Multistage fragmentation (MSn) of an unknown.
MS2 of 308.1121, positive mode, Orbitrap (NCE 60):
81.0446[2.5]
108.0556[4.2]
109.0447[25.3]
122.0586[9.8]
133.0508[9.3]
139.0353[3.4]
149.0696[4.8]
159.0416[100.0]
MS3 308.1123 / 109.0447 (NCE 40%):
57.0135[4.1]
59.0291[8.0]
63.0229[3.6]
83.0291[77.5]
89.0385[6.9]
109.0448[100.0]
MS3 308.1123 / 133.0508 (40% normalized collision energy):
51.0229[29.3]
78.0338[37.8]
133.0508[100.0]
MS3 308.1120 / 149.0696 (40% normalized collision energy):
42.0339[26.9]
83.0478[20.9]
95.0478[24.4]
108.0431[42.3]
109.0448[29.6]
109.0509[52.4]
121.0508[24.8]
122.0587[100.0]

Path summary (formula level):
C14H13F3N5+, minus C7H7F2N5 gives C7H6F+
C14H13F3N5+, minus C8H8F3N gives C6H5N4+
C14H13F3N5+, minus C8H6F3 gives C6H7N5+
ADDUCT	[M+H]+
FORMULA	C14H12F3N5
SMILES	Cc1cc(NCc2ccc(C(F)(F)F)cc2)n2ncnc2n1
